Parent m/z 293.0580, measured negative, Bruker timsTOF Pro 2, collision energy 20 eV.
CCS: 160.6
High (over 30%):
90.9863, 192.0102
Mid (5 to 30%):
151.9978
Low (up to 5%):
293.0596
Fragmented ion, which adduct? [M-H]-
Formulas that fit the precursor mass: C11H13F3N2O2S (+1.0 ppm), C8H12ClFN6O3 (+3.2 ppm), C8H14N4O6S (+6.4 ppm), C13H20ClFS2 (-8.9 ppm); 57 CHNOPSFCl formulas within 10 ppm
What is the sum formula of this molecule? C11H13F3N2O2S
Report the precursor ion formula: C11H12F3N2O2S-
Candidate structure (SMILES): CC(CO)NC(=O)CSc1ccc(C(F)(F)F)cn1
